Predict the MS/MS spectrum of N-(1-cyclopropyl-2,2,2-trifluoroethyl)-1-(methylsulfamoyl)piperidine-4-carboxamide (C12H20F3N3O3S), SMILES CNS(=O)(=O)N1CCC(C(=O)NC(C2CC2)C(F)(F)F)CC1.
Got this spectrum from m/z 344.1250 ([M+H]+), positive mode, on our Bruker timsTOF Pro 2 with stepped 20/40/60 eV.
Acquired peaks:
strong (over 30%) at m/z 82.066 [C5H8N+],313.083 [C11H16F3N2O3S+].
medium (5 to 30%) at m/z 84.081 [C5H10N+],177.070 [C6H13N2O2S+],205.065 [C7H13N2O3S+],243.041 [C7H10F3N2O2S+],285.088 [C10H16F3N2O2S+].
weak (up to 5%) at m/z 123.023.
Ion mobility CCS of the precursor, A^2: 172.5
